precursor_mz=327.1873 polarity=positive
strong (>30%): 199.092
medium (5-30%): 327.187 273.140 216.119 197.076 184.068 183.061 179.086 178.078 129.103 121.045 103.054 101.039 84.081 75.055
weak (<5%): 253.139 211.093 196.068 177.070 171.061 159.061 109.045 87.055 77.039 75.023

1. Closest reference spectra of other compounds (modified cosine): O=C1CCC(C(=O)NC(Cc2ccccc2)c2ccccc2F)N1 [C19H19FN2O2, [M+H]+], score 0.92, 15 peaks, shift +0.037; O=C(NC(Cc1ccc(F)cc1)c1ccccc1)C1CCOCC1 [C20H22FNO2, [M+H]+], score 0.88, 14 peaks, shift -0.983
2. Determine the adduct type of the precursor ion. [M+H]+
3. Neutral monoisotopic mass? 326.1794
4. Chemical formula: C20H23FN2O
5. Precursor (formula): C20H24FN2O+
6. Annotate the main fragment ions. 199.092 C14H12F+, 179.086 C14H11+, 178.078 C14H10+, 121.045 C8H6F+, 84.081 C5H10N+
7. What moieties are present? amide; secondary amine; benzene ring; aryl fluoride
8. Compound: 2-[(cyclopropylmethyl)amino]-N-[1-(2-fluorophenyl)-2-phenylethyl]acetamide
9. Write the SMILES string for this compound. C1CC1CNCC(=O)NC(Cc1ccccc1)c1ccccc1F
10. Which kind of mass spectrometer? Bruker timsTOF Pro 2
11. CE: 20/40/60 eV combined
12. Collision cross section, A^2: 179.6
